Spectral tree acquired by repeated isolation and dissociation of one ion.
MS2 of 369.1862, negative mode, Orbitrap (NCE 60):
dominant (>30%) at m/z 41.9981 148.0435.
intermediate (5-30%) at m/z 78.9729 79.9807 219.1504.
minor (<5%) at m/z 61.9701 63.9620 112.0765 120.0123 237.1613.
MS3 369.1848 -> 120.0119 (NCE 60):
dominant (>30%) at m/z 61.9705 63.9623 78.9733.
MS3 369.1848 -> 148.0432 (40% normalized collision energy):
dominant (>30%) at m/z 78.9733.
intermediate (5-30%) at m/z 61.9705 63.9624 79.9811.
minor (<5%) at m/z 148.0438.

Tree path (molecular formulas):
C18H29N2O4S- -(C15H23NO2)-> C3H6NO2S-
C18H29N2O4S- -(C13H19NO2)-> C5H10NO2S-
ADDUCT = [M-H]-
FORMULA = C18H30N2O4S
SMILES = O=C(NC1CCC(C(=O)NS(=O)(=O)CC2CCC2)CC1)C1CCCC1
